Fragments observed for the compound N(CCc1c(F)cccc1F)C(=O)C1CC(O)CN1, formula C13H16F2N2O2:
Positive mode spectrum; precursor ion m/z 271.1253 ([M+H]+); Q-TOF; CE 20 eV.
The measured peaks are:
| m/z | rel. int. |
|---|---|
| 68.050 | 3 |
| 86.061 | 100 |
| 141.052 | 8 |
| 158.078 | 36 |
| 253.116 | 3 |
| 271.126 | 68 |
